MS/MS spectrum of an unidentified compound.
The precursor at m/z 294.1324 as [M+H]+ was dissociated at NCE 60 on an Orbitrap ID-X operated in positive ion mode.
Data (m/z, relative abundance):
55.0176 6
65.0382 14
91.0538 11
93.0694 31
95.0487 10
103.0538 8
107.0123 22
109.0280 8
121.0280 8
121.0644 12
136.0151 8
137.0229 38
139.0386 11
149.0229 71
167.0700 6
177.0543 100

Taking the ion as [M+H]+, the neutral mass is 294.1324 - 1.0073 = 293.1251 Da.
Against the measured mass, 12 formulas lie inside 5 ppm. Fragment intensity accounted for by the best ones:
C9H20N5O4P -0.6 ppm, 60%
C8H16FN7O4 +1.2 ppm, 60%
C13H21F2NO2S -3.4 ppm, 90%
C15H19NO5 -4.1 ppm, 100%
Looks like C15H19NO5 is the answer: fragments fit, -4.1 ppm, RDBE 7.
Interpreting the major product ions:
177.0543 C10H9O3+, loss of C5H11NO2
149.0229 C8H5O3+, loss of C7H15NO2
137.0229 C7H5O3+, loss of C8H15NO2
121.0644 C8H9O+, loss of C7H11NO4
107.0123 C6H3O2+, loss of C9H17NO3
95.0487 C6H7O+, loss of C9H13NO4
93.0694 C7H9+, loss of C8H11NO5
91.0538 C7H7+, loss of C8H13NO5
65.0382 C5H5+, loss of C10H15NO5
Substructure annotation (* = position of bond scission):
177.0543 *C(=O)c1ccc2c(c1)OCCCO2
Correct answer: CC(C)C(NC(=O)c1ccc2c(c1)OCCCO2)C(=O)O with formula C15H19NO5
